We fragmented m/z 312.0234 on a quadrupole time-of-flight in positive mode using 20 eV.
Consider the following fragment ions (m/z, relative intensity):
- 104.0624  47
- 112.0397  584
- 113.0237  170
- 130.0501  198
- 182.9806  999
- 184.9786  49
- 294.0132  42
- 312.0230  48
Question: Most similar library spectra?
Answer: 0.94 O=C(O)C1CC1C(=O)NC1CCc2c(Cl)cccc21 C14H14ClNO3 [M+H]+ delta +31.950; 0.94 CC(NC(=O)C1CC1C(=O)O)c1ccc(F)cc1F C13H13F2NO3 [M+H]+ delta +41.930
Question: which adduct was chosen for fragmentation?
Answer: [M+H]+
Question: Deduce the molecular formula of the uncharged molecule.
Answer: C13H14BrNO3
Question: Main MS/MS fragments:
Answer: 182.9806 C8H8Br+; 130.0501 C5H8NO3+; 112.0397 C5H6NO2+
Question: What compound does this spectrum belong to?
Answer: 2-{[1-(3-bromophenyl)ethyl]carbamoyl}cyclopropane-1-carboxylic acid
Question: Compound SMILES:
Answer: CC(NC(=O)C1CC1C(=O)O)c1cccc(Br)c1
